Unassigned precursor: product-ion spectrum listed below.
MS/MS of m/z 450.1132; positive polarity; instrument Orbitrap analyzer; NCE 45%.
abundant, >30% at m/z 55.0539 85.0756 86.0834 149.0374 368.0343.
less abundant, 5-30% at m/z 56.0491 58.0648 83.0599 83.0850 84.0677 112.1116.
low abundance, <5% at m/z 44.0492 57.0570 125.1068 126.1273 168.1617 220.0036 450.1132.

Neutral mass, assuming [M+H]+: 450.1132 - 1.0073 = 449.1059 Da.
Mass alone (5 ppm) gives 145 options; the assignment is C18H22F3N3O3S2, error +1.0 ppm, RDBE 8.
Here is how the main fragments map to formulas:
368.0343 C12H13F3N3O3S2+, loss of C6H10
149.0374 C4H9N2O2S+, loss of C14H14F3NOS
86.0834 C4H10N2+, loss of C14H13F3NO3S2
85.0756 C4H9N2+, loss of C14H14F3NO3S2
83.0850 C6H11+, loss of C12H12F3N3O3S2
83.0599 C4H7N2+, loss of C14H16F3NO3S2
55.0539 C4H7+, loss of C14H16F3N3O3S2
Substructure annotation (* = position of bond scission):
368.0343 *N1CCN(S(=O)(=O)c2cc(-c3cc(C(F)(F)F)on3)cs2)CC1
149.0374 *N1CCN(S(*)(=O)=O)CC1
86.0834 *N1CCN(*)CC1
85.0756 *N1CCN(*)CC1
Everything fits 1-CYCLOHEXYL-4-({4-[5-(TRIFLUOROMETHYL)-1,2-OXAZOL-3-YL]THIOPHEN-2-YL}SULFONYL)PIPERAZINE, C18H22F3N3O3S2, SMILES FC(F)(F)c1cc(-c2csc(S(=O)(=O)N3CCN(C4CCCCC4)CC3)c2)no1.
